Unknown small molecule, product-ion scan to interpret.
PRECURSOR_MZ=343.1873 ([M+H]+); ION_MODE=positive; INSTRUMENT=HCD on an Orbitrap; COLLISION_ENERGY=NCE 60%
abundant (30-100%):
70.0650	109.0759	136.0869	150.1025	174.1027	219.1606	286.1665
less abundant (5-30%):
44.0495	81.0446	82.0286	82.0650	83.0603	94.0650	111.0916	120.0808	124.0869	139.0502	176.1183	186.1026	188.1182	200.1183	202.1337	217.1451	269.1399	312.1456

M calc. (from [M+H]+): 343.1873 - 1.0073 = 342.1800 Da
We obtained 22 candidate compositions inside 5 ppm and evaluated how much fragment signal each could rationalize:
C17H22N6O2 -1.2 ppm, 100%
C12H23ClN10 +1.3 ppm, 90%
C9H24ClFN10O -2.0 ppm, 59%
C12H22F4N6O +2.6 ppm, 45%
C14H23FN6O3 -4.5 ppm, 84%
On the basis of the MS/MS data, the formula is C17H22N6O2 (-1.2 ppm; 10 rings and double bonds).
Annotated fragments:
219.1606 C12H19N4+, loss of C5H4N2O2
174.1027 C10H12N3+, loss of C7H11N3O2
150.1025 C8H12N3+, loss of C9H11N3O2
136.0869 C7H10N3+, loss of C10H13N3O2
124.0869 C6H10N3+, loss of C11H13N3O2
109.0759 C6H9N2+, loss of C11H14N4O2
83.0603 C4H7N2+, loss of C13H16N4O2
70.0650 C4H8N+, loss of C13H15N5O2; pyrrolinium (proline/pyrrolidine immonium)
44.0495 C2H6N+, loss of C15H17N5O2
Explained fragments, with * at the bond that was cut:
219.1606 *N1CC2CN(c3ncnc(C)c3C)CC2C1
174.1027 *C1CN(c2ncnc(C)c2C)CC1*
150.1025 *CN(C*)c1ncnc(C)c1C
124.0869 *N(*)c1ncnc(C)c1C
Our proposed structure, Cc1ncnc(N2CC3CN(c4cc(=O)n(C)c(=O)[nH]4)CC3C2)c1C, matches the formula C17H22N6O2.
